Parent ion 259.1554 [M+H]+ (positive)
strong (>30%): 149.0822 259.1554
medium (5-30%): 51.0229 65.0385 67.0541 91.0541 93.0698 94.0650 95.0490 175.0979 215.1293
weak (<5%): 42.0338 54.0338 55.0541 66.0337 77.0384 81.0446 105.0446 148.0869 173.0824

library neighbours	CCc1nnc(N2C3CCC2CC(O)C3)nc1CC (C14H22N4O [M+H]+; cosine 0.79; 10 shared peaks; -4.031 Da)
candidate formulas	C14H18N4O (+0.2 ppm), C6H20ClFN8 (-0.9 ppm), C14H26S2 (+2.1 ppm), C11H19FN4O2 (-4.2 ppm)
formula	C14H18N4O
smiles	c1(C#N)c(N2C3CCC2CC(O)C3)nnc(C)c1C
name	3-{3-hydroxy-8-azabicyclo[3.2.1]octan-8-yl}-5,6-dimethylpyridazine-4-carbonitrile
instrument	Orbitrap ID-X, MSn scans merged into one pseudo-MS2
collision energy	NCE 20/40/45/60 merged
